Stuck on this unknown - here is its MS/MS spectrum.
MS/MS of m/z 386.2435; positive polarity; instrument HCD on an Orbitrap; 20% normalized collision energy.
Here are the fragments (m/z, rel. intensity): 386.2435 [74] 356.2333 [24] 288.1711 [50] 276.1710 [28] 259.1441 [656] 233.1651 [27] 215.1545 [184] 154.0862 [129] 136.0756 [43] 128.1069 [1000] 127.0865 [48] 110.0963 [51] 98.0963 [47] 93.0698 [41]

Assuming [M+H]+, subtracting the adduct gives 386.2435 - 1.0073 = 385.2362 Da for the neutral.
Against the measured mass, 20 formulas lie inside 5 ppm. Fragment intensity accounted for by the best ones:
C22H31N3O3 -0.8 ppm, 100%
C13H33FN7O3P -1.1 ppm, 91%
C15H31N9OS -2.6 ppm, 94%
Formula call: C22H31N3O3 | -0.8 ppm | RDBE 9
Working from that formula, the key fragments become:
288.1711 C16H22N3O2+, loss of C6H10O
259.1441 C15H19N2O2+, loss of C7H13NO
215.1545 C14H19N2+, loss of C8H13NO3
154.0862 C8H12NO2+, loss of C14H20N2O
136.0756 C8H10NO+, loss of C14H22N2O2
128.1069 C7H14NO+, loss of C15H18N2O2
127.0865 C6H11N2O+, loss of C16H21NO2
110.0963 C7H12N+, loss of C15H20N2O3
98.0963 C6H12N+, loss of C16H20N2O3
Substructures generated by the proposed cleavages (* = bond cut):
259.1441 *C(=O)NC1CCN(C(=O)CCc2ccccc2)CC1
154.0862 *C(=O)N1CCC2(CCO2)CC1
136.0756 *CCC(=O)N1CCC(*)CC1
128.1069 *N1CCC2(CCO2)CC1
Identified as O=C(CCc1ccccc1)N1CCC(NC(=O)N2CCC3(CCO3)CC2)CC1 (molecular formula C22H31N3O3).
